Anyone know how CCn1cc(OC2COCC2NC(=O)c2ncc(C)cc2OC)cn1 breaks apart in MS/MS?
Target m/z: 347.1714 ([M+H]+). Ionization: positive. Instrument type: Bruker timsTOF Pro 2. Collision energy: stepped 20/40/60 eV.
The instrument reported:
# MZ  rel. int. (%)  assignment
347.1722  100  C17H23N4O4+
92.0505  72  C6H6N+
150.0559  49  C8H8NO2+
122.0611  19  C7H8NO+
329.1618  9  C17H21N4O3+
181.0979  3  C9H13N2O2+
150.0925  3  C9H12NO+
CCS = 182.1
